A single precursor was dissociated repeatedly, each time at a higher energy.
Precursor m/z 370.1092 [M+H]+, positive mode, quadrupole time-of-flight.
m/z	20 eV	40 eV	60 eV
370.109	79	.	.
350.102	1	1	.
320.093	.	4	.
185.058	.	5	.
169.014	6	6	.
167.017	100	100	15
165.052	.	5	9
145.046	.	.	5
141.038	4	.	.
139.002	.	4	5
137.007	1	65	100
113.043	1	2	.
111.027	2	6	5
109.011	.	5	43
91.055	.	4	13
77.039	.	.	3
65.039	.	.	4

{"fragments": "167.017 C8H7O2S+", "formula": "C18H18F3NO2S", "smiles": "C(CCc1ccccc1)(NC(=O)c1cc2c(s1)CCOC2)C(F)(F)F"}
